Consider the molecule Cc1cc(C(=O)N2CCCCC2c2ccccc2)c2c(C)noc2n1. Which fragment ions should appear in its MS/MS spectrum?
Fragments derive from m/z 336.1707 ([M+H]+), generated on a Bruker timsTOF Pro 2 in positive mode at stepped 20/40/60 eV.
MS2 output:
Intense (> 30 %)	336.172, 179.082, 158.098, 135.056
Moderate (5–30 %)	141.071
Faint (≤ 5 %)	318.165, 159.083, 156.082, 131.085, 129.071, 115.054
Collision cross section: 185.6
